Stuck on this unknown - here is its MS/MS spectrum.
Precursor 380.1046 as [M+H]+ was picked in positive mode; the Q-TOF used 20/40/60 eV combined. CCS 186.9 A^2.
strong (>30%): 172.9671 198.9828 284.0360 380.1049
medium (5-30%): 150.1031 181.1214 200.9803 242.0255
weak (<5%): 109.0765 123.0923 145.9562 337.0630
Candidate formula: C17H19Cl2N5O. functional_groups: tertiary amine, pyridine, morpholine, imidazole, pyrazole, aryl chloride. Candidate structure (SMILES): n1[nH]c(C)c(C2COCCN2Cc2cn3cc(Cl)cc(Cl)c3n2)c1C. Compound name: 4-({6,8-dichloroimidazo[1,2-a]pyridin-2-yl}methyl)-3-(3,5-dimethyl-1H-pyrazol-4-yl)morpholine.
